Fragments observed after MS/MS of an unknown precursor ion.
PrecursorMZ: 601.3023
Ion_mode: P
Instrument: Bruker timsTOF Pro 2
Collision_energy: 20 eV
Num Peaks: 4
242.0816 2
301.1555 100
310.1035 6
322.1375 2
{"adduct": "[2M+H]+", "neutral_mass": "300.1474", "fragments": "301.1555 C17H21N2O3+", "formula": "C17H20N2O3", "groups": "amide, imide, benzene ring", "smiles": "C(C(=O)NCCC)N1C(=O)CC2(CCc3ccccc32)C1=O"}
